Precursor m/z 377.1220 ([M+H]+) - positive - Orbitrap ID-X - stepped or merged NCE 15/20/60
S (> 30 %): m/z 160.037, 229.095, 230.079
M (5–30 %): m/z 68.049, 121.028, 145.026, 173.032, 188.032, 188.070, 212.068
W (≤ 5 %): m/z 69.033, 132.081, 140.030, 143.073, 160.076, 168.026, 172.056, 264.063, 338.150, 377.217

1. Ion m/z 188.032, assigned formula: C8H5F3NO+
2. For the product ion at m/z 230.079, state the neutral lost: C7H5N3O
3. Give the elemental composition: C18H15F3N4O2
4. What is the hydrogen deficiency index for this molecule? 12
5. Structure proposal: O=C(CCCn1nnc2ccccc2c1=O)Nc1ccc(C(F)(F)F)cc1
